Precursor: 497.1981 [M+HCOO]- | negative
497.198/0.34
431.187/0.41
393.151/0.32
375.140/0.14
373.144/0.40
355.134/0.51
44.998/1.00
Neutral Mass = 452.2010
Candidate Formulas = C20H32ClF3N4S (+2.4 ppm), C24H30F2O6 (-2.5 ppm), C18H34ClF4N2O2P (+3.6 ppm); 99 CHNOPSFCl formulas within 5 ppm
Formula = C24H30F2O6
Fragments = 431.187 C24H28FO6-, 393.151 C21H23F2O5-
Class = Hydroxysteroids
Smiles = CC1(C)OC2CC3C4CC(F)C5=CC(=O)C=CC5(C)C4(F)C(O)CC3(C)C2(C(=O)CO)O1
Name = Fluocinolone acetonide
Instrument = Orbitrap ID-X
Collision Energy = NCE 20
